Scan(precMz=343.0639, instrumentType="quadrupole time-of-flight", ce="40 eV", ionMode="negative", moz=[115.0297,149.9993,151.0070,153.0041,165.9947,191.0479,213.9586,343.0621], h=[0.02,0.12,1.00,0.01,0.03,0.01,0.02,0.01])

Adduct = [M-H]-
Neutral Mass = 344.0710
Precursor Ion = C13H16ClN4O3S-
Fragments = 151.0070 C7H4ClN2-
Formula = C13H17ClN4O3S
Rdbe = 7
Groups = alcohol, tertiary amine, sulfonamide, pyridine, pyrrolidine, aryl chloride
Smiles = CN1CCC(O)(CNS(=O)(=O)c2c[nH]c3ncc(Cl)cc23)C1
